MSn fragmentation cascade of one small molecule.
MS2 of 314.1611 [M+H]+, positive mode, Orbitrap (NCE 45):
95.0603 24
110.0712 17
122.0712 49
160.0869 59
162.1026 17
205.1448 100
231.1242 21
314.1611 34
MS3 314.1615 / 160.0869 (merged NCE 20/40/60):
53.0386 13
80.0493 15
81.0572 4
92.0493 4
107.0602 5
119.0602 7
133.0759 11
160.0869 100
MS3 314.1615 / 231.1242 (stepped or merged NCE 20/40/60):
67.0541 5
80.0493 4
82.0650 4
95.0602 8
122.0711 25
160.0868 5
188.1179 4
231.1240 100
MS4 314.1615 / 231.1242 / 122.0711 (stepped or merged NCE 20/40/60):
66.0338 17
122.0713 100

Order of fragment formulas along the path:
C16H20N5O2+, minus C7H10N2O2 gives C9H10N3+
C16H20N5O2+, minus C4H5NO gives C12H15N4O+, minus C6H7NO gives C6H8N3+
Composition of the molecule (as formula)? C16H19N5O2
Suggested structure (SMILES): c1cc(C)nnc1N1CC2CN(C(=O)c3cc(C)on3)CC2C1
